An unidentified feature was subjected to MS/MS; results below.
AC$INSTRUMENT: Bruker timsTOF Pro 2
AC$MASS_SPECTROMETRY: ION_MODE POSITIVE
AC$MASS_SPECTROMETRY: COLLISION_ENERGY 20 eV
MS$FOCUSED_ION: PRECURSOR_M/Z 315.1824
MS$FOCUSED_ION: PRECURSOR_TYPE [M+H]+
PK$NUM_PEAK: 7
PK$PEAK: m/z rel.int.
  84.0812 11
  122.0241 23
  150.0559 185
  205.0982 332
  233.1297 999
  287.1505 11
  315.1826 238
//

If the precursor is [M+H]+, then M = 315.1824 - 1.0073 = 314.1751 Da.
Filtering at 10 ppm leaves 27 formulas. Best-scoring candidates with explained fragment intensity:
C14H23FN4O3 -0.9 ppm, 100%
C17H22N4O2 +2.7 ppm, 100%
C12H23ClN8 +5.4 ppm, 100%
Fragment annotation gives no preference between C17H22N4O2 and C12H23ClN8; C17H22N4O2 is the formula (+2.7 ppm, RDBE 9).
Interpretation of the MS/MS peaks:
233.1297 C13H17N2O2+, loss of C4H6N2
205.0982 C11H13N2O2+, loss of C6H10N2
150.0559 C8H8NO2+, loss of C9H15N3
Substructures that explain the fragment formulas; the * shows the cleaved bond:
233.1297 *CC1CCCN1C(=O)c1cccnc1OCC
150.0559 *C(=O)c1cccnc1OCC
In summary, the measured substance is C1CC(Cn2cc(C)cn2)N(C(=O)c2cccnc2OCC)C1, of composition C17H22N4O2.
